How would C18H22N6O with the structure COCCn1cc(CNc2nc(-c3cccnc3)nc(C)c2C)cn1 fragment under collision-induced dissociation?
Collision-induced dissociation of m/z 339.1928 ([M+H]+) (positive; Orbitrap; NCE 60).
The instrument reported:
- large, above 30% of base peak: 59.049 [C3H7O+] 70.065 81.044 [C4H5N2+] 139.086 [C7H11N2O+]
- medium, 5-30%: 95.060 [C5H7N2+] 107.060 [C6H7N2+] 200.105 [C11H12N4+] 201.113 [C11H13N4+]
- small, below 5%: 54.033 80.049 [C5H6N+] 109.075 [C6H9N2+]
